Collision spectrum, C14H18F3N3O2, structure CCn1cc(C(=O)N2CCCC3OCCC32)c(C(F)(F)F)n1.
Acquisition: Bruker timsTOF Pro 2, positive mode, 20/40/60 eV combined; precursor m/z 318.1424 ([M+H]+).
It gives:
87.005 103
110.097 247 C7H12N+
115.995 26
143.006 104
163.012 910 C5H2F3N2O+
191.043 999 C7H6F3N2O+
298.136 150 C14H18F2N3O2+
318.143 296 C14H19F3N3O2+
